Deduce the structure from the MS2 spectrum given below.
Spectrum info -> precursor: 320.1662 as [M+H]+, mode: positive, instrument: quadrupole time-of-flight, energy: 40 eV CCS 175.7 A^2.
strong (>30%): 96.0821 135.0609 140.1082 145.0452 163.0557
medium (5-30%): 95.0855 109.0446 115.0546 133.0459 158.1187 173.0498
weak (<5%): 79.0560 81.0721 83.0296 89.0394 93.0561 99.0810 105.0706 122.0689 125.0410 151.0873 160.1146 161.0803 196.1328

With [M+H]+ as the ion type, we get M = 320.1662 - 1.0073 = 319.1589.
Q: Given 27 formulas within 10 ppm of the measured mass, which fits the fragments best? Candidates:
C18H22FNO3 +1.7 ppm, 81%
C16H19F2N5 -6.0 ppm, 75%
C13H25N3O4S +7.4 ppm, 71%
C18H22FNO3 accounts for m/z 158.1187 as C8H16NO2+, something the runner-up C16H19F2N5 cannot do.
C18H22FNO3 explains the most fragment signal, so it is taken as the formula (+1.7 ppm, 8 rings plus double bonds).
Assigned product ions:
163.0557 C10H8FO+, loss of C8H15NO2
145.0452 C10H6F+, loss of C8H17NO3
140.1082 C8H14NO+, loss of C10H9FO2
135.0609 C9H8F+, loss of C9H15NO3
115.0546 C9H7+, loss of C9H16FNO3
109.0446 C7H6F+, loss of C11H17NO3; fluorobenzyl
96.0821 C6H10N+, loss of C12H13FO3
It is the C18H22FNO3 compound drawn as C(=O)(O)CCC1CCCN(C(=O)C2CC2c2cccc(F)c2)C1.
